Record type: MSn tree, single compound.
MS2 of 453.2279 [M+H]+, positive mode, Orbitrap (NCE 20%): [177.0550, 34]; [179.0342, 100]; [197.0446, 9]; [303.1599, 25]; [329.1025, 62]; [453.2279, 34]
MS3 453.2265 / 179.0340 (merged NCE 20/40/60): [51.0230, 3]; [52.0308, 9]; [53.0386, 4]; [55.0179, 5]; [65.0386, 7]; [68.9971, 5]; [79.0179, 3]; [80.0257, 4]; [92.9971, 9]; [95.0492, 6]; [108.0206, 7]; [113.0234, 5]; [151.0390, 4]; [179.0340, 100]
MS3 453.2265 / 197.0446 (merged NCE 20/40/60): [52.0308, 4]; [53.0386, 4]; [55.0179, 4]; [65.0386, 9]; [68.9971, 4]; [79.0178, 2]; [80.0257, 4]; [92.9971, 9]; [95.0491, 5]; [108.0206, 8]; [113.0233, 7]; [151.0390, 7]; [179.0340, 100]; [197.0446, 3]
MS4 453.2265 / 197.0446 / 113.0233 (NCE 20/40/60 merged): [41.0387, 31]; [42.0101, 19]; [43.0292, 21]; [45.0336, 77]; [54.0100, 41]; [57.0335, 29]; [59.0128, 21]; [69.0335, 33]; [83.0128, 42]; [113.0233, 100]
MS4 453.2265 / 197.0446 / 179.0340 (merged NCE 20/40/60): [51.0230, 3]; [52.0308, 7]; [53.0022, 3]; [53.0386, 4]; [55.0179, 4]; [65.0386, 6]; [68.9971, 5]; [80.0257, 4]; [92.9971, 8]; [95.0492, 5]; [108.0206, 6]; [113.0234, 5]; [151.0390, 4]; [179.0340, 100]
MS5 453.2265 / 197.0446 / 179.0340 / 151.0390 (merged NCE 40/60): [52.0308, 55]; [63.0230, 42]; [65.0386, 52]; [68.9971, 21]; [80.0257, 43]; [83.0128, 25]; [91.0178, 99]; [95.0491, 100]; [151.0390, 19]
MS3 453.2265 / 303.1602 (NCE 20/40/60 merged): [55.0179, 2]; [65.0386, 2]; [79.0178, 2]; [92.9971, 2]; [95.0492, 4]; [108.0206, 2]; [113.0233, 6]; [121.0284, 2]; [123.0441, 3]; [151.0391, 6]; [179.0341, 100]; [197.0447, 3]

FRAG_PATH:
C27H33O6+, minus C18H26O2 gives C9H7O4+
C27H33O6+, minus C9H10O2 gives C18H23O4+
1. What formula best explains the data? C27H32O6
2. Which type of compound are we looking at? Flavans
3. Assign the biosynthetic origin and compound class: Shikimates and Phenylpropanoids; Flavonoids; Flavanones
4. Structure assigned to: (2S)-2'-methoxykurarinone
5. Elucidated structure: C=C(C)C(CC=C(C)C)Cc1c(O)cc(OC)c2c1OC(c1ccc(O)cc1OC)CC2=O
